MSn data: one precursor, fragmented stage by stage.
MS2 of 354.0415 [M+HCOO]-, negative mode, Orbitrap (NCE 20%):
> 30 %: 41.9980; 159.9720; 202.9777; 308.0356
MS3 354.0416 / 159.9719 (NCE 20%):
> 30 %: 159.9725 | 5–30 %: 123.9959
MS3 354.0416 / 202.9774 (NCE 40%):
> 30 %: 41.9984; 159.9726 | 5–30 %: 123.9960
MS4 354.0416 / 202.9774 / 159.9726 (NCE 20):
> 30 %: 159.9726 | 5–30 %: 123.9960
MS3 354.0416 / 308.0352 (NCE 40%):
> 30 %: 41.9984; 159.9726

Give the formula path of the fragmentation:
C15H14Cl2N3O3-, minus C9H10N2O3 gives C6H4Cl2N-
C15H14Cl2N3O3-, minus C8H9NO2 gives C7H5Cl2N2O-, minus CHNO gives C6H4Cl2N-
C15H14Cl2N3O3-, minus CH2O2 gives C14H12Cl2N3O-
1. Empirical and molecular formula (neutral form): C14H13Cl2N3O
2. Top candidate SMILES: O=C(NCCc1ccncc1)Nc1ccc(Cl)c(Cl)c1
